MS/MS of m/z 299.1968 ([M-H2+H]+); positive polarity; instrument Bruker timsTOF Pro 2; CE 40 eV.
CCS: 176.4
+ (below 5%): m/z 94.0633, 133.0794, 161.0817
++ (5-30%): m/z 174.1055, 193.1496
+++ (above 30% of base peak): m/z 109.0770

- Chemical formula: C16H24N6
- 2D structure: Cc1c(CN2CCCC2c2ccc(N(C)C)nn2)cnn1C
- Common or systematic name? 6-{1-[(1,5-dimethyl-1H-pyrazol-4-yl)methyl]pyrrolidin-2-yl}-N,N-dimethylpyridazin-3-amine
